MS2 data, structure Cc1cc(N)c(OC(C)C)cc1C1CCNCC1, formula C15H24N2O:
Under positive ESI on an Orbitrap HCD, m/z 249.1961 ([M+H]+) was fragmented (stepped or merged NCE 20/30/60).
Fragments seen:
42.0337 = 56 C2H4N+ | 55.0540 = 347 C4H7+ | 56.0492 = 283 C3H6N+ | 67.0539 = 30 C5H7+ | 82.0648 = 27 C5H8N+ | 84.0804 = 999 C5H10N+ | 106.0648 = 20 C7H8N+ | 107.0488 = 28 C7H7O+ | 124.0753 = 140 C7H10NO+ | 166.1224 = 265 C10H16NO+ | 249.1959 = 266 C15H25N2O+
